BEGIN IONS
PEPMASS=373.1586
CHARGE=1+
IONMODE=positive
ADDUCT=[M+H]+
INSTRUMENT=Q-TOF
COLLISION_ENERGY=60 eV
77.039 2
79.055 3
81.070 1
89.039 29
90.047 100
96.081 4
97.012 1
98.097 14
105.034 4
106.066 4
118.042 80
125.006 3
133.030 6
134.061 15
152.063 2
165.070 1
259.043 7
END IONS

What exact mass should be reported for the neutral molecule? 372.1508. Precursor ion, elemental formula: C20H25N2O3S+. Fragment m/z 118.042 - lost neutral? C12H19N2O2S. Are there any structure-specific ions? 105.034 = benzoyl. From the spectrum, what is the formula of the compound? C20H24N2O3S. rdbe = 10. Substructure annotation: amide; secondary amine; benzene ring; piperidine. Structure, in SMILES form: CC1CC(NC(=O)c2cccc(CS(=O)(=O)c3ccccc3)c2)CCN1.
